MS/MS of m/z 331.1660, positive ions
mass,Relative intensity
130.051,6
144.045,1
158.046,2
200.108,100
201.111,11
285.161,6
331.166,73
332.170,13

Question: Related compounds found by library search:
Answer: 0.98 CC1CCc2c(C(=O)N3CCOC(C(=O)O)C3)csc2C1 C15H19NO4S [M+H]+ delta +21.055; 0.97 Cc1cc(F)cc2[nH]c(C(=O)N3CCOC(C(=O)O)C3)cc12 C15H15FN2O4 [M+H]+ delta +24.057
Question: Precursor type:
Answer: [M+H]+
Question: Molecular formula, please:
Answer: C18H22N2O4
Question: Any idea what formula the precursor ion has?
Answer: C18H23N2O4+
Question: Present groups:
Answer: carboxylic acid, amide, benzene ring, indole, morpholine
Question: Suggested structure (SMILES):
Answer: c1ccc2c(c1)c(C(=O)N1CCOC(C(=O)O)C1)cn2CC(C)C
Question: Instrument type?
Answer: Bruker timsTOF Pro 2
Question: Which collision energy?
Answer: 20 eV
Question: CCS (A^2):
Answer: 177.9
